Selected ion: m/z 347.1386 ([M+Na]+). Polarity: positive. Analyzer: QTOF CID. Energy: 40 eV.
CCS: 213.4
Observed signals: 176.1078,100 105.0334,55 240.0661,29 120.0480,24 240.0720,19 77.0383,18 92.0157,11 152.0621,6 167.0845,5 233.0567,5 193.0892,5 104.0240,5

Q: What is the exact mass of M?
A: 324.1508
Q: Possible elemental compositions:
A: C14H26FO5P (-2.5 ppm), C16H24N2O3S (-4.3 ppm), C19H20N2O3 (+6.1 ppm), C11H19F3N6O2 (-8.6 ppm); 42 CHNOPSFCl formulas within 10 ppm
Q: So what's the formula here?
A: C16H24N2O3S
Q: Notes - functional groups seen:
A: amide, sulfone, primary amine, benzene ring
Q: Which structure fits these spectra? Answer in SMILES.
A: CCC1CN(C(=O)Cc2ccc(CN)cc2)CC(C)S1(=O)=O
